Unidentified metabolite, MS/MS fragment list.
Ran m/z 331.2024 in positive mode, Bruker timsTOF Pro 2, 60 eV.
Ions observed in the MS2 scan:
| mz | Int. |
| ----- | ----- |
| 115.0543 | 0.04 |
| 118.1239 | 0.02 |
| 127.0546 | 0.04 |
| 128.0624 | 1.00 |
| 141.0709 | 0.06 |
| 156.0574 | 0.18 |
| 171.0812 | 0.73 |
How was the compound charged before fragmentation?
[M+H]+
Provide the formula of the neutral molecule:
C19H26N2O3
Translate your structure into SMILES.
COc1ccc2cc(CNC(=O)N(CC(C)O)C(C)C)ccc2c1
